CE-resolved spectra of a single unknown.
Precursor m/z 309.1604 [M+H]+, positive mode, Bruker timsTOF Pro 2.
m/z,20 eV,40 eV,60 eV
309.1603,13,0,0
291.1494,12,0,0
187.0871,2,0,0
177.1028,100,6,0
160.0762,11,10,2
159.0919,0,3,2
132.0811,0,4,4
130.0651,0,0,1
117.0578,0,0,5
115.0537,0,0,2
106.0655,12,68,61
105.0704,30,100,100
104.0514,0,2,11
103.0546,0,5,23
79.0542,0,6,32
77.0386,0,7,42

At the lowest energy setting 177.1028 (C10H13N2O+) is the base peak; at the highest, 105.0704 (C8H9+) is.
Annotated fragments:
291.1494 C19H19N2O+, 177.1028 C10H13N2O+, 160.0762 C10H10NO+, 106.0655 C7H8N+, 105.0704 C8H9+, 104.0514 C7H6N+, 103.0546 C8H7+, 79.0542 C6H7+
Suggest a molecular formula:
C19H20N2O2
Connectivity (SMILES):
CC(C(=O)NC1CCN(c2ccccc2)C1=O)c1ccccc1
